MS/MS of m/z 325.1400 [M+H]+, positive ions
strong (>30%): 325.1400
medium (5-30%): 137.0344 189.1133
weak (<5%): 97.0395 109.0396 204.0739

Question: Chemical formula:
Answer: C16H16N6O2
Question: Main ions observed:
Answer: 189.1133 C10H13N4+, 137.0344 C6H5N2O2+
Question: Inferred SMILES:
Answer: Cn1cc(-c2cc(CNC(=O)Cn3ncccc3=O)ccn2)cn1
Question: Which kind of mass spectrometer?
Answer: Orbitrap ID-X
Question: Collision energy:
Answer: 20% (normalized)
